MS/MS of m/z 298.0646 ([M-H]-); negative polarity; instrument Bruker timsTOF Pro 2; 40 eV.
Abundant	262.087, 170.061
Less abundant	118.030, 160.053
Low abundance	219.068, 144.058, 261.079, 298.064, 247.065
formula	C17H14ClNO2
smiles	Cc1cc(C=C(Cl)c2nc3ccccc3o2)cc(C)c1O
